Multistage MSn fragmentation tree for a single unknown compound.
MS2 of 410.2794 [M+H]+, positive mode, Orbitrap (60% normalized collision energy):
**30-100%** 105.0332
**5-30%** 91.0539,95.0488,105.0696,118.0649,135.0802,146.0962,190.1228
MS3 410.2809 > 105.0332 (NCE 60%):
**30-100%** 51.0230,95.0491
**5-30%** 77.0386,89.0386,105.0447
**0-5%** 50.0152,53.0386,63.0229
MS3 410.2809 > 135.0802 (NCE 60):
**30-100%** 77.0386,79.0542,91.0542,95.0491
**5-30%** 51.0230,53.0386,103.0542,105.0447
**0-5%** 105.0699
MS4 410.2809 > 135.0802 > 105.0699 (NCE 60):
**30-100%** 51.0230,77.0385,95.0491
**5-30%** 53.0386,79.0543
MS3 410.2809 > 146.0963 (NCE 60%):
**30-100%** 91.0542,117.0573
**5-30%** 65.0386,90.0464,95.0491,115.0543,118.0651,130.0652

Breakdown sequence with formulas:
C25H36N3O2+ -(C18H31N3O)-> C7H5O+
C25H36N3O2+ -(C16H25N3O)-> C9H11O+ -(CH2O)-> C8H9+
C25H36N3O2+ -(C15H24N2O2)-> C10H12N+
Formula	C25H35N3O2
Smiles	CCN(CC)Cc1ccc(C(=O)N(CCc2ccccc2OC)C2CCNC2)cc1
